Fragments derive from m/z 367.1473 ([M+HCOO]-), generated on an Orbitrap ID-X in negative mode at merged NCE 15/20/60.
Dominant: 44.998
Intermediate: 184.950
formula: C17H20F2N2O2
smiles: NC(=O)C1Cc2ccccc2N(C(=O)C2CCCC(F)(F)C2)C1
